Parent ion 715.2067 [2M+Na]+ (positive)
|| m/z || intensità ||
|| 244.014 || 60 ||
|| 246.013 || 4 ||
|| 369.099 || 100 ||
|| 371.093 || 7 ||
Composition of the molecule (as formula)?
C18H19ClN2O3
Which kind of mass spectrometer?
Bruker timsTOF Pro 2
Collision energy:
60 eV
Collision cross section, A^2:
250.5
